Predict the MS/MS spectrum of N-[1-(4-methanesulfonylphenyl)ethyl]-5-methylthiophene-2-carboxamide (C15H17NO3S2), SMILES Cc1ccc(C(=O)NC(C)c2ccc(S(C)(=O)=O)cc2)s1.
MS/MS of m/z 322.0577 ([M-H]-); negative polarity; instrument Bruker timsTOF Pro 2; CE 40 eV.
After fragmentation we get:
strong (>30%): 155.018 [C7H7O2S-] 97.012 [C5H5S-]
medium (5-30%): 139.994 [C6H4O2S-] 244.041 78.987 [CH3O2S-]
weak (<5%): 244.046
CCS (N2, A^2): 181.6
